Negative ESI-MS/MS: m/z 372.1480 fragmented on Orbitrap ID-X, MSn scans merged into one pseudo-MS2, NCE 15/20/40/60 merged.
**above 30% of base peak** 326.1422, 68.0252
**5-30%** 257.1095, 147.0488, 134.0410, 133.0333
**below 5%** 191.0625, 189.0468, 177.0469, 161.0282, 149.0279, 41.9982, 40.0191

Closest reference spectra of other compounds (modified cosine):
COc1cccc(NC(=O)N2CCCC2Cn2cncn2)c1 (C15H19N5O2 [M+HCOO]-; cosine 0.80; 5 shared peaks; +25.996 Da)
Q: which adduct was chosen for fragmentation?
[M+HCOO]-
Possible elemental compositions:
C9H20ClF2N9 (-0.1 ppm), C11H26ClN5O2S (+0.7 ppm), C17H18FN5O (+0.8 ppm); 18 CHNOPSFCl formulas within 5 ppm
Provide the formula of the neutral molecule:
C17H18FN5O
Structure, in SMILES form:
O=C(c1cc2cc(F)ccc2[nH]1)N1CCCC(Cn2ccnn2)C1
